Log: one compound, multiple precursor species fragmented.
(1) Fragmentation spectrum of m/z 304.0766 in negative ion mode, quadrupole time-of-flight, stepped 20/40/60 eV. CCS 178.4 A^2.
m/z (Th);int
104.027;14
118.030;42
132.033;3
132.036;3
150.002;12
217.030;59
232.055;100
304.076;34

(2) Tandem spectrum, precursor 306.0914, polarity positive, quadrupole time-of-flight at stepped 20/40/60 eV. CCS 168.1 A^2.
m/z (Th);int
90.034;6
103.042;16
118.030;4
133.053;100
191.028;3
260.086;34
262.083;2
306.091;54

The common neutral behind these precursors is 305.0839 from 304.0766 as [M-H]-, 305.0841 from 306.0914 as [M+H]+.
Q: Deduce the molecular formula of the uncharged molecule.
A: C14H15N3O3S
Q: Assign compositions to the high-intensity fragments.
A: from the [M+H]+ precursor, 260.086 C13H14N3OS+
Q: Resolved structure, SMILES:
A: COc1ccc(-c2nnc(N3CCCC3C(=O)O)s2)cc1
Q: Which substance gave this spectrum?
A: 1-[5-(4-methoxyphenyl)-1,3,4-thiadiazol-2-yl]pyrrolidine-2-carboxylic acid
